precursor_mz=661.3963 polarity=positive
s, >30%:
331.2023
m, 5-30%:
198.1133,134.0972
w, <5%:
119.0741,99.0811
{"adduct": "[2M+H]+", "formula": "C19H26N2O3", "precursor_ion": "C38H53N4O6+", "smiles": "CCc1ccccc1N1CC(C(=O)NC(C)C2CCCO2)CC1=O", "instrument": "Bruker timsTOF Pro 2", "collision_energy": "stepped 20/40/60 eV", "ccs": "265.6"}
